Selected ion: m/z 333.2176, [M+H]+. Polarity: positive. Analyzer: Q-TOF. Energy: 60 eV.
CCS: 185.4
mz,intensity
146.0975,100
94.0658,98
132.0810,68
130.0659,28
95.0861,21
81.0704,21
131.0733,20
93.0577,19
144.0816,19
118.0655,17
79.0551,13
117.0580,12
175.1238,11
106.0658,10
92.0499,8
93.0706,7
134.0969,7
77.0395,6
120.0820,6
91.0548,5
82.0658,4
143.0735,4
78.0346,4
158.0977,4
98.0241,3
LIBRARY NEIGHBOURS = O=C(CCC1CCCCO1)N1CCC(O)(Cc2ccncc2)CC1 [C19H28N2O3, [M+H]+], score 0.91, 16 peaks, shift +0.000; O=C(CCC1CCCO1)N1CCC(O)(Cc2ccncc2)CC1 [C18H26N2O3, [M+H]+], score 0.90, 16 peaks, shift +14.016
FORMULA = C19H28N2O3
FRAGMENTS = 146.0975 C10H12N+, 132.0810 C9H10N+, 130.0659 C9H8N+, 95.0861 C7H11+, 94.0658 C6H8N+
RDBE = 7
GROUPS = amide, alcohol, pyridine, piperidine
SMILES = C1CN(C(=O)CCC2CCC(C)O2)CCC1(O)Cc1ccncc1
